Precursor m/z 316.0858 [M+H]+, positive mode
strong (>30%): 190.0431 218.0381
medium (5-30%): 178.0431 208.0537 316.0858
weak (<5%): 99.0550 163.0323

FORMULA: C14H13N5O2S
SMILES: Cc1cc(NC(=O)CSc2ncnn2-c2ccccc2)no1
NAME: N-(5-methyl-3-isoxazolyl)-2-[(1-phenyl-1H-1,2,4-triazol-5-yl)sulfanyl]acetamide
INSTRUMENT: Orbitrap ID-X
COLLISION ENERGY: NCE 20
